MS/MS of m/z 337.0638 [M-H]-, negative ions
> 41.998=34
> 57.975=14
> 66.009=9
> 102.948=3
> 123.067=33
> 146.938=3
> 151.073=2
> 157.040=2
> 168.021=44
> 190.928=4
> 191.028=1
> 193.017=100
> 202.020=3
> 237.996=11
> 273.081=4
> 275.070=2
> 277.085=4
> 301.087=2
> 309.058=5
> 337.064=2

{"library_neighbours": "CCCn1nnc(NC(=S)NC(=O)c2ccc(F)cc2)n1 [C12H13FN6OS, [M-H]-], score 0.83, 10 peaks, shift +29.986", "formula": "C13H15ClN6OS", "smiles": "n1nn(CCC)nc1NC(=S)NC(=O)c1ccc(C)cc1Cl", "instrument": "Orbitrap ID-X", "collision_energy": "stepped or merged NCE 15/20/60"}
